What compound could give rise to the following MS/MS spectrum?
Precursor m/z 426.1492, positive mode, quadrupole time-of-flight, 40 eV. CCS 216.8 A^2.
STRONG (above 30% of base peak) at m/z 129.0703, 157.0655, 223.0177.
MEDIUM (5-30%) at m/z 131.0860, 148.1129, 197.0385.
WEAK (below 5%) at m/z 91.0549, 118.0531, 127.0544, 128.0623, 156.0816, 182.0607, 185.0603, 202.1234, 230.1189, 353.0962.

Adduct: [M+H]+
Neutral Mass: 425.1409
Formula: C22H23N3O4S
Rdbe: 13
Smiles: CCN1C(=O)CC(c2nc(-c3ccc(S(C)(=O)=O)cc3)no2)C1c1cccc(C)c1
